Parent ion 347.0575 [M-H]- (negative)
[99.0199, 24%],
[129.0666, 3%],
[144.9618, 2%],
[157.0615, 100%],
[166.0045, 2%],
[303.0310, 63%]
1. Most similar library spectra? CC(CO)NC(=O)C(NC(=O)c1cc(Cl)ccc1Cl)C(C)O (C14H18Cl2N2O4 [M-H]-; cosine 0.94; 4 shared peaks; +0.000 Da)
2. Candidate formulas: C14H18Cl2N2O4 (+1.2 ppm), C15H13ClF4N2O (-1.4 ppm), C19H7F3N4 (+7.2 ppm), C12H17Cl2F3N2O2 (+8.2 ppm); 119 CHNOPSFCl formulas within 10 ppm
3. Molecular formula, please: C14H18Cl2N2O4
4. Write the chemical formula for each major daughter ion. 303.0310 C12H13Cl2N2O3-; 157.0615 C6H9N2O3-
5. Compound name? 2-[(2,5-dichlorophenyl)formamido]-3-hydroxy-N-[(2S)-2-hydroxypropyl]butanamide
6. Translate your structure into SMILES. CC(O)CNC(=O)C(NC(=O)c1cc(Cl)ccc1Cl)C(C)O
7. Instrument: Bruker timsTOF Pro 2
8. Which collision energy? 20/40/60 eV combined
9. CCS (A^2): 177.0
